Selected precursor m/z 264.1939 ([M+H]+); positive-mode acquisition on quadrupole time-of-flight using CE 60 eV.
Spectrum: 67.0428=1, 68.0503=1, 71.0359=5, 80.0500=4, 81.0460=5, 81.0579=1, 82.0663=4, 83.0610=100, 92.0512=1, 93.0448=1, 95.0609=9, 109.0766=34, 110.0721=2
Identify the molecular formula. C12H21N7
Write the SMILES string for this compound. CCCCn1nnnc1CNCCn1cc(C)cn1
